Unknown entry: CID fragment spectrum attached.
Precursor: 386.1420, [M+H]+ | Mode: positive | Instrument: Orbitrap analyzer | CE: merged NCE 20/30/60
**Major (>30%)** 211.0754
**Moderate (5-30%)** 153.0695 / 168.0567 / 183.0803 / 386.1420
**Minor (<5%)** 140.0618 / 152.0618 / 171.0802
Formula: C21H23NO4S
Smiles: O=C(c1ccc(-c2cccc(OC)c2)cc1)N1CCC(SCC(=O)OC)C1
